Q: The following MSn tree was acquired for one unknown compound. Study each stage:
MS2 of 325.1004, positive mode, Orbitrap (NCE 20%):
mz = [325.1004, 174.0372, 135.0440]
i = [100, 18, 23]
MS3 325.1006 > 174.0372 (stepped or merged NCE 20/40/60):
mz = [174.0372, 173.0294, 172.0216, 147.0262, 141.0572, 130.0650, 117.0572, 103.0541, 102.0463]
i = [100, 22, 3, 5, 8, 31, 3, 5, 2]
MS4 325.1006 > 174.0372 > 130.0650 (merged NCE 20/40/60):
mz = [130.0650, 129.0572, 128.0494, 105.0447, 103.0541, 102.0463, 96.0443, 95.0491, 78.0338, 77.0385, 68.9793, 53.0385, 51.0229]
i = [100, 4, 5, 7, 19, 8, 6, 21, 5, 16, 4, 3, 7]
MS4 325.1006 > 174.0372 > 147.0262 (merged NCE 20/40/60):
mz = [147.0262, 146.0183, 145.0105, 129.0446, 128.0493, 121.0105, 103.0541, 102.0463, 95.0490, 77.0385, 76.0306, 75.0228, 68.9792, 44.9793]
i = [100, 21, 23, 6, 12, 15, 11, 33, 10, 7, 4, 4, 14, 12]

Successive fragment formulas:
C18H17N2O2S+ -(C8H9NO2)-> C10H8NS+ -(CS)-> C9H8N+
C18H17N2O2S+ -(C8H9NO2)-> C10H8NS+ -(CHN)-> C9H7S+
Question: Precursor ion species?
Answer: [M+H]+
Question: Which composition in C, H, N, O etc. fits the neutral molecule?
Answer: C18H16N2O2S
Question: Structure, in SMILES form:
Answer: COc1ccccc1C(=O)NCc1cccnc1-c1cccs1
